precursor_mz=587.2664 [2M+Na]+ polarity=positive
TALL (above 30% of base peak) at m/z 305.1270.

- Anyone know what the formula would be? C14H19FN2O3
- Ion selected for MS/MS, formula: C28H38F2N4NaO6+
- Top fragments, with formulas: 305.1270 C14H19FN2NaO3+
- MS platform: Bruker timsTOF Pro 2
- CE: 20/40/60 eV combined
- Collision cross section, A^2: 243.2
